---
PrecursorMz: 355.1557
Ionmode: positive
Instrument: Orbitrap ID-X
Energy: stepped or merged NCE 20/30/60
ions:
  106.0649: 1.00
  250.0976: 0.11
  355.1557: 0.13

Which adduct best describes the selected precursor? [M+H]+. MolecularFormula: C22H18N4O. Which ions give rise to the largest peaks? 250.0976 C15H12N3O+, 106.0649 C7H8N+. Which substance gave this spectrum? 2-(pyridin-2-yl)-N-[2-(pyridin-4-yl)ethyl]quinoline-4-carboxamide. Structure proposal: O=C(NCCc1ccncc1)c1cc(-c2ccccn2)nc2ccccc12.
